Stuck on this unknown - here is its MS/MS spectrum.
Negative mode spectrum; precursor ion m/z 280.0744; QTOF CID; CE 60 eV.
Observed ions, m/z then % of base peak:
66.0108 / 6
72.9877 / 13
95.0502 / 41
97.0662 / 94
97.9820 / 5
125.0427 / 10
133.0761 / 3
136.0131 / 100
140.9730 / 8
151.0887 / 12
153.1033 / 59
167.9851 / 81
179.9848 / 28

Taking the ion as [M-H]-, the neutral mass is 280.0744 + 1.0073 = 281.0817 Da.
Mass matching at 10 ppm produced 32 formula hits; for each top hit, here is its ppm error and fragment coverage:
C10H14F3N3OS +2.5 ppm, 100%
C7H16ClN7OS -3.1 ppm, 93%
C10H12ClN7O +8.9 ppm, 95%
C9H12N7O2P +9.5 ppm, 95%
Most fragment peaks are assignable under C10H14F3N3OS, so it is kept (+2.5 ppm, RDBE 4).
Breaking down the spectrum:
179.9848 C4HF3N3S-, loss of C6H12O
167.9851 C3HF3N3S-, loss of C7H12O
97.9820 C2N3S-, loss of C8H13F3O
97.0662 C6H9O-, loss of C4H4F3N3S
95.0502 C6H7O-, loss of C4H6F3N3S
Substructure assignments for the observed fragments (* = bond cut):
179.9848 *CNc1nc(C(F)(F)F)ns1
167.9851 *Nc1nc(C(F)(F)F)ns1
97.9820 *Nc1nc(*)ns1
97.0662 *C1CCCCC1O
ID: OC1CCCCC1CNc1nc(C(F)(F)F)ns1  FORMULA: C10H14F3N3OS
